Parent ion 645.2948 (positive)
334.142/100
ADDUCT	[2M+Na]+
NEUTRAL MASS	311.1521
FORMULA	C19H21NO3
FRAGMENTS	334.142 C19H21NNaO3+
INSTRUMENT	Bruker timsTOF Pro 2
COLLISION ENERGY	40 eV
CCS	261.5
